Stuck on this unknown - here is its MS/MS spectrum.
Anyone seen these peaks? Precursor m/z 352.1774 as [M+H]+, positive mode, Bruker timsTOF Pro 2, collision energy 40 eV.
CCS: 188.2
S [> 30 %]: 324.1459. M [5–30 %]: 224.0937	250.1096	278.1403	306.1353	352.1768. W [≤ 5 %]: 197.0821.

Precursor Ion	C19H22N5O2+
Formula	C19H21N5O2
Smiles	c1(-n2ncc3c(N4CCC(C(=O)OCC)CC4)ncnc32)ccccc1
Name	ethyl 1-{1-phenyl-1H-pyrazolo[3,4-d]pyrimidin-4-yl}piperidine-4-carboxylate
